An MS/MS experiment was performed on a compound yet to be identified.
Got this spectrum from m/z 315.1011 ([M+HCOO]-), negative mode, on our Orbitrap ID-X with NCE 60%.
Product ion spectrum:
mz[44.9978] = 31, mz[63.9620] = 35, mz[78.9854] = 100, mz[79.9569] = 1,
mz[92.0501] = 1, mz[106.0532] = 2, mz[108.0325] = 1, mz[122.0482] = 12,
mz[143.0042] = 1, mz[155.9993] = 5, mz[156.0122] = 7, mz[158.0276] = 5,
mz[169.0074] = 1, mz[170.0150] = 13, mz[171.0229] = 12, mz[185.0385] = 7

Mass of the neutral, [M+HCOO]- basis: 315.1011 - 44.9982 = 270.1029 Da
Searched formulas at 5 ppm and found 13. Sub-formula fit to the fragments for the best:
C7H19ClN6OS -0.2 ppm, 74%
C10H20F2N2S2 -2.6 ppm, 73%
C12H21ClF2S +3.1 ppm, 71%
C12H18N2O3S -3.4 ppm, 100%
C10H12F2N6O -4.3 ppm, 39%
best_formula=C12H18N2O3S ppm_error=-3.4 rdbe=5
Reading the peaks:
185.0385 C7H9N2O2S-, loss of C6H10O3
171.0229 C6H7N2O2S-, loss of C7H12O3
170.0150 C6H6N2O2S-, loss of C7H13O3
158.0276 C6H8NO2S-, loss of C7H11NO3
156.0122 C6H6NO2S-, loss of C7H13NO3
78.9854 CH3O2S-, loss of C12H16N2O3
63.9620 O2S-, loss of C13H19N2O3
Note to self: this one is CS(=O)(=O)c1ccc(NCC2(O)CCCC2)nc1, C12H18N2O3S.
